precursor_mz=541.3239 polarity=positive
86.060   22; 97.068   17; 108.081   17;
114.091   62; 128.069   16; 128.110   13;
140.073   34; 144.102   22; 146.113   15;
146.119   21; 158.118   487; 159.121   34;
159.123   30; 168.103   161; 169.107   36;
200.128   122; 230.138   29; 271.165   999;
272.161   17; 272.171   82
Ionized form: [2M+H]+
Best-fit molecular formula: C13H22N2O4
Determine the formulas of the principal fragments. 271.165 C13H23N2O4+; 200.128 C10H18NO3+; 168.103 C9H14NO2+; 158.118 C8H16NO2+; 114.091 C6H12NO+
What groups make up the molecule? amide, methoxy, pyrrolidine
Annotated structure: C1(C(=O)N2CC(OC)CC2COC)CN(C(C)=O)C1
Instrument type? Bruker timsTOF Pro 2
Collision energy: stepped 20/40/60 eV
CCS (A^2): 242.2
